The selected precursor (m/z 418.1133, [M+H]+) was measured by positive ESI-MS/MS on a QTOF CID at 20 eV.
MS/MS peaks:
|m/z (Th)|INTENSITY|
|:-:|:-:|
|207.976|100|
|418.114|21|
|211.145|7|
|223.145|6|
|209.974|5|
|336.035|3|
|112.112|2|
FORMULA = C20H24BrN3O2
GROUPS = amide, lactam, benzene ring, indole, aryl bromide
SMILES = O=C(NCc1cc2cc(Br)ccc2[nH]1)C1CC(=O)N(C2CCCCC2)C1
NAME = N-[(5-bromo-1H-indol-2-yl)methyl]-1-cyclohexyl-5-oxopyrrolidine-3-carboxamide
